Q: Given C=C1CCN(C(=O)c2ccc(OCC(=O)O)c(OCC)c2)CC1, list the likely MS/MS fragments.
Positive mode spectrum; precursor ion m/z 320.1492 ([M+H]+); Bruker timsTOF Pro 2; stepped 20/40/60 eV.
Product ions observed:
320.150,100
223.061,80
137.024,33
195.030,19
165.055,18
149.024,15
124.076,10
109.029,9
95.049,9
121.029,8
96.081,8
177.019,6
